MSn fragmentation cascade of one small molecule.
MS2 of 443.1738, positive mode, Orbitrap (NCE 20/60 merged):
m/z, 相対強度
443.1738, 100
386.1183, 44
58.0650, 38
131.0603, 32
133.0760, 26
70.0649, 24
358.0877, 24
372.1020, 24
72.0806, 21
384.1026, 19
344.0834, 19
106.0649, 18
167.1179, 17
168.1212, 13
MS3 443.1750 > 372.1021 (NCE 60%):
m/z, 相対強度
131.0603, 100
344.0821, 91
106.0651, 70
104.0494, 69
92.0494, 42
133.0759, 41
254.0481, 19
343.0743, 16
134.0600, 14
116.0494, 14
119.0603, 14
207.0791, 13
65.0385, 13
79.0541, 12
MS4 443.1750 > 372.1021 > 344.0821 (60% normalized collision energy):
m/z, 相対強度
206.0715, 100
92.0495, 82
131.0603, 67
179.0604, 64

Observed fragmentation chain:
C25H24ClN6+ -(C4H9N)-> C21H15ClN5+ -(CH2N)-> C20H13ClN4+
{"adduct": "[M+H]+", "formula": "C25H23ClN6", "smiles": "CN1CCN(c2ccc3nc(-c4ccc5nc(-c6ccc(Cl)cc6)[nH]c5c4)[nH]c3c2)CC1"}
